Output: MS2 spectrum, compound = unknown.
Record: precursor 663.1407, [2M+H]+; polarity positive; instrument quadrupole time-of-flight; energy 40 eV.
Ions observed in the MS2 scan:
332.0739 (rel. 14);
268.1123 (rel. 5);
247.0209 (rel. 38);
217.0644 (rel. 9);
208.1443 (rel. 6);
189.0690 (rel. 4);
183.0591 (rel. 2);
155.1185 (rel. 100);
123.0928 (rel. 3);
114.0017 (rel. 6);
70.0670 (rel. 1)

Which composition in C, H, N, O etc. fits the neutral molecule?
C12H17N3O4S2
Present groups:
amide; sulfonamide; pyrrolidine; thiazole
Annotation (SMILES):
Cc1[nH]c(=O)sc1S(=O)(=O)N1CCCC1C(=O)NC1CC1
